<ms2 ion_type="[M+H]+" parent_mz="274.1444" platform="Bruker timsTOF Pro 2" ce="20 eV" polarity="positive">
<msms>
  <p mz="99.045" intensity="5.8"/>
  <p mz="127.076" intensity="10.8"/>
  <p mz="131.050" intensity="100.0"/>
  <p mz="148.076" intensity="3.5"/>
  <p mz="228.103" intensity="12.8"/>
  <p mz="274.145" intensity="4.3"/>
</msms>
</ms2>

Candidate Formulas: C9H19N7OS (-0.2 ppm), C16H19NO3 (+2.3 ppm), C11H19F4NO2 (+7.1 ppm); 13 CHNOPSFCl formulas within 10 ppm
Formula: C16H19NO3
Precursor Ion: C16H20NO3+
Rdbe: 8
Groups: amide; benzene ring; furan
Smiles: CCOC1CC(C(=O)NCc2coc3ccccc23)C1
